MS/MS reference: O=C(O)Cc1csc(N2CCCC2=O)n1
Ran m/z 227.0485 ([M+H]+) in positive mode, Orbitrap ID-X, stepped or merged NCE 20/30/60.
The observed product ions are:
44.979 (3), 69.033 (4, C4H5O+), 70.995 (9), 108.068 (5), 109.076 (5), 119.060 (3), 120.068 (9), 121.076 (4), 136.021 (2, C7H6NS+), 137.071 (6), 153.048 (19, C7H9N2S+), 181.043 (100, C8H9N2OS+), 227.048 (30, C9H11N2O3S+)
